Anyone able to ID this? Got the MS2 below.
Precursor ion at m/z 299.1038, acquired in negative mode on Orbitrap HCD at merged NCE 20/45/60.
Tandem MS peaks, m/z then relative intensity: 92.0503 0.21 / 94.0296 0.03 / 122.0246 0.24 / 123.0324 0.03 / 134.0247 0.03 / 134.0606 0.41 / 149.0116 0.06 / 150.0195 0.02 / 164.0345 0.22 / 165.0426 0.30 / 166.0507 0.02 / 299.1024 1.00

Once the [M-H]- adduct is accounted for, M = 299.1038 + 1.0073 = 300.1111 Da.
Formula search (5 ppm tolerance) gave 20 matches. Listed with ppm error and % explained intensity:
C16H16N2O4 +0.2 ppm, 100%
C14H18F2N2OS +1.0 ppm, 81%
C11H17ClN6O2 +3.1 ppm, 100%
C13H17FN2O5 -3.6 ppm, 100%
C10H17N6O3P +3.7 ppm, 100%
Parsimony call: C16H16N2O4 (+0.2 ppm, RDBE 10) beats C11H17ClN6O2, which covers the fragments equally but needs more heteroatom kinds.
Fragment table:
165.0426 C8H7NO3-, loss of C8H8NO
164.0345 C8H6NO3-, loss of C8H9NO
149.0116 C7H3NO3-, loss of C9H12NO
134.0606 C8H8NO-, loss of C8H7NO3
122.0246 C6H4NO2-, loss of C10H11NO2
94.0296 C5H4NO-, loss of C11H11NO3
92.0503 C6H6N-, loss of C10H9NO4
Possible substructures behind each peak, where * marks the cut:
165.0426 *Oc1ccc(NC(C)=O)cc1O
164.0345 *Oc1ccc(NC(C)=O)cc1O
149.0116 *Oc1ccc(NC(*)=O)cc1O
134.0606 *c1ccc(NC(C)=O)cc1
Record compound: N-(4-(4-Acetamido-2-hydroxyphenoxy)phenyl)acetamide [C16H16N2O4] CC(=O)Nc1ccc(Oc2ccc(NC(C)=O)cc2O)cc1
